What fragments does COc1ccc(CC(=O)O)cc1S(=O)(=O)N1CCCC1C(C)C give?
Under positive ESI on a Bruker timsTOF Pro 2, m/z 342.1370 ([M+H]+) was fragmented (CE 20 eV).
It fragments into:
strong (>30%): 97.1016 229.0171 342.1377
medium (5-30%): 213.0217 231.0143 246.0437 258.0434
weak (<5%): 112.1124 181.0497
CCS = 173.4
